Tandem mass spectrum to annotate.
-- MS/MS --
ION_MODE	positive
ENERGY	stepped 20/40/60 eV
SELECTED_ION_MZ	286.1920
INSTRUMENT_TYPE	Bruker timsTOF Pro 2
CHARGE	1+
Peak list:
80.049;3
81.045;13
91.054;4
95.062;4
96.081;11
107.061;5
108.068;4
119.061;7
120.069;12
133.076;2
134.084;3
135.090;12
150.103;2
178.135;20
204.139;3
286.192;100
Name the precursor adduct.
[M+H]+
Formula:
C17H23N3O
Any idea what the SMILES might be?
c1(C2CCCN(CCOc3cccc(C)c3)C2)ccn[nH]1
